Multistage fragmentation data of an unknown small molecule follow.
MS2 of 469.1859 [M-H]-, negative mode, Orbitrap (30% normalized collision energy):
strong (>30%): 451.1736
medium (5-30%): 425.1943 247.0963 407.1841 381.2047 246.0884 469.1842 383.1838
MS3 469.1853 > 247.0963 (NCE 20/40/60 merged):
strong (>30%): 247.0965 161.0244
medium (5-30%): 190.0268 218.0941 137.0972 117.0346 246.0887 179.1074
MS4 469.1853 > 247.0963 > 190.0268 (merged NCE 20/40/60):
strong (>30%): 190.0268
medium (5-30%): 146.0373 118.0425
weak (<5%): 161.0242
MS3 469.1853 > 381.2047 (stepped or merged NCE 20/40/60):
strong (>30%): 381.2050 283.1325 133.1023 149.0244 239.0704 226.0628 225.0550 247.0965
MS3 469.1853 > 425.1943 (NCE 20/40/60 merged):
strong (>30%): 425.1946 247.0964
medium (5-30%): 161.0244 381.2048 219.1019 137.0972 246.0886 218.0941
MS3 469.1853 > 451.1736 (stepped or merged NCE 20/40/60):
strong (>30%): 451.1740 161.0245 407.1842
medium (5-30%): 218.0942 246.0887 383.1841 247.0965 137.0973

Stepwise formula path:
C26H29O8- -(C12H14O4)-> C14H15O4- -(C4H9)-> C10H6O4-
C26H29O8- -(C2O4)-> C24H29O4-
C26H29O8- -(CO2)-> C25H29O6-
C26H29O8- -(H2O)-> C26H27O7-
{"formula": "C26H30O8", "class": "Phenylpropanoids and polyketides > Isocoumarins and derivatives", "smiles": "CCCCCc1cc2cc(O)cc(Oc3c(O)cc(O)c(C(=O)O)c3CCCCC)c2c(=O)o1"}
